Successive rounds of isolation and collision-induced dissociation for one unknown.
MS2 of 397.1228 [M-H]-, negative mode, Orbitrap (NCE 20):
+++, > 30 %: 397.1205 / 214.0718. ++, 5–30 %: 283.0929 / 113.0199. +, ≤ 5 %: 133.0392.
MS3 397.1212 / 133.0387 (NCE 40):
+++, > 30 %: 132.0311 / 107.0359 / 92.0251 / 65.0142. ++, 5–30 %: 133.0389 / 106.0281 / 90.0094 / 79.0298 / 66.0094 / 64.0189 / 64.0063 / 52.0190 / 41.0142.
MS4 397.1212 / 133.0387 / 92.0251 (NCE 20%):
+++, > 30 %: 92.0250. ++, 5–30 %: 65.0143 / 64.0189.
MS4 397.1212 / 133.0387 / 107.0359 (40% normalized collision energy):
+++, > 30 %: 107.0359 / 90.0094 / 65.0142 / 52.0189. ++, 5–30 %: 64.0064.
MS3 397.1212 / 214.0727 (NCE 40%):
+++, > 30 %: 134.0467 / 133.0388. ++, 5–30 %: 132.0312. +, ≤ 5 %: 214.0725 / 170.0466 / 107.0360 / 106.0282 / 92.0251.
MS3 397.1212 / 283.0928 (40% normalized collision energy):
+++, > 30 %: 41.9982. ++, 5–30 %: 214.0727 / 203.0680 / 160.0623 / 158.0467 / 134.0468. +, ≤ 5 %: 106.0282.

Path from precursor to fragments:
C19H15F2N6O2-, minus C14H12F2NO2 gives C5H3N5-, minus CHN2 gives C4H2N3-
C19H15F2N6O2-, minus C14H12F2NO2 gives C5H3N5-, minus CN gives C4H3N4-
C19H15F2N6O2-, minus C9H7F2NO gives C10H8N5O-
Formula: C19H16F2N6O2
Name: 2,4-difluoro-N-(2-(4-((furan-2-ylmethyl)amino)-1H-pyrazolo(3,4-d)pyrimidin-1-yl)ethyl)benzamide
Smiles: O=C(NCCn1ncc2c(NCc3ccco3)ncnc21)c1ccc(F)cc1F
